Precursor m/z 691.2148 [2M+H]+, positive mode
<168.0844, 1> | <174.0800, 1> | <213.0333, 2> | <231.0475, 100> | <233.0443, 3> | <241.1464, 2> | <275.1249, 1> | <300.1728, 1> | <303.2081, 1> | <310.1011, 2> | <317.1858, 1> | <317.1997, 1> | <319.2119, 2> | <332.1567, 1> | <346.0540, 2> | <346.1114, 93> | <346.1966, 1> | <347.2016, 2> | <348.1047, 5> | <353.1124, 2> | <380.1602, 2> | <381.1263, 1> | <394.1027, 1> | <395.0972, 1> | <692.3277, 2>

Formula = C18H19NO4S
Groups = carboxylic acid, amide, methoxy, benzene ring, pyrrolidine, thiophene
Smiles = c1(-c2cc(C(=O)N3CCCC3C(=O)O)sc2C)ccc(OC)cc1
Instrument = Bruker timsTOF Pro 2
Collision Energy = stepped 20/40/60 eV
Ccs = 248.6
